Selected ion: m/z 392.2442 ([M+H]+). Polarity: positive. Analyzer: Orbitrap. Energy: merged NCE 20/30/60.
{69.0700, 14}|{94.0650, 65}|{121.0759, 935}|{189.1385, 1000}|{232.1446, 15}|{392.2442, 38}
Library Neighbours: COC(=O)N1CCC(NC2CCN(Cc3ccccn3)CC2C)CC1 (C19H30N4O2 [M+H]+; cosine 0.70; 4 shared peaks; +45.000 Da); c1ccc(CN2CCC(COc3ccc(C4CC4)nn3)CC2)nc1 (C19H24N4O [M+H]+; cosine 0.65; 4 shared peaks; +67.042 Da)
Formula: C23H29N5O
Fragments: 189.1385 C12H17N2+; 121.0759 C7H9N2+; 94.0650 C6H8N+
Rdbe: 12
Smiles: CC(C)(C#N)c1ccc(NC(=O)NC2CCCc3cn(C4CCCC4)nc32)cc1
